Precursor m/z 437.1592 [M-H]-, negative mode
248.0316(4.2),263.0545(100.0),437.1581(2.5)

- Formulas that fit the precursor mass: C11H29ClFN8O5P (-1.4 ppm), C20H30Cl2F2N2O2 (+2.8 ppm), C25H26O7 (-3.1 ppm); 109 CHNOPSFCl formulas within 5 ppm
- Molecular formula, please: C25H26O7
- Chemical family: Fatty acid esters
- Identify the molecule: 2-O-methylbutyrolactone I
- What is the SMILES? COC(=O)C1(Cc2ccc(O)c(CC=C(C)C)c2)OC(=O)C(OC)=C1c1ccc(O)cc1
- Name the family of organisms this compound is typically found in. Trichocomaceae
- MS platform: Orbitrap ID-X
- Energy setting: 15% (normalized)
